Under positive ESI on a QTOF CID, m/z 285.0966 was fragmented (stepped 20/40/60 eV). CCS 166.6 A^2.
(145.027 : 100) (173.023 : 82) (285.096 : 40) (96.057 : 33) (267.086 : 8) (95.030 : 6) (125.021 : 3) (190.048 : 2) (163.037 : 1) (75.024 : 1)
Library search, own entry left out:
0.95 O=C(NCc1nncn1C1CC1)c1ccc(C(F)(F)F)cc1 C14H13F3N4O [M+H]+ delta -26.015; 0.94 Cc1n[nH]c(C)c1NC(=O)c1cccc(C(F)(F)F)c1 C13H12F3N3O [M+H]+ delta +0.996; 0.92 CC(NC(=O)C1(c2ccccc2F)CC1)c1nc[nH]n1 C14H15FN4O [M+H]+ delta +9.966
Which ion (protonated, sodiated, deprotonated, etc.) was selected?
[M+H]+
Molecular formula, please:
C12H11F3N4O
Looking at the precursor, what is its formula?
C12H12F3N4O+
Exercise: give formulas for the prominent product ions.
267.086 C12H10F3N4+; 173.023 C8H4F3O+; 145.027 C7H4F3+
Structure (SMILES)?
n1c(CNC(=O)c2ccc(C(F)(F)F)cc2)n[nH]c1C
